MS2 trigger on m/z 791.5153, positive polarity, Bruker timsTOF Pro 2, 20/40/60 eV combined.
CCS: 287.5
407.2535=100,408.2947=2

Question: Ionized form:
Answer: [2M+Na]+
Question: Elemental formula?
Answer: C21H32N6O
Question: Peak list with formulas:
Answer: 407.2535 C21H32N6NaO+
